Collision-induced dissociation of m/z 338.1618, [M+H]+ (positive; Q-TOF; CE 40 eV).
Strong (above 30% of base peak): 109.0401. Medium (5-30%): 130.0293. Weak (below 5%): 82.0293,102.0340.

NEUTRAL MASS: 337.1539
CANDIDATE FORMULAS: C13H22F3N5S (-0.8 ppm), C15H20FN5O3 (-1.5 ppm), C9H21FN9O2P (+1.6 ppm), C18H19N5O2 (+1.9 ppm), C18H24FNO2S (+9.9 ppm); 38 CHNOPSFCl formulas within 10 ppm
FORMULA: C18H19N5O2
FRAGMENTS: 130.0293 C8H4NO+; 109.0401 C5H5N2O+
RDBE: 12
SMILES: Cn1cc(C(=O)NC2CCN(C(=O)c3ccc(C#N)cc3)CC2)cn1
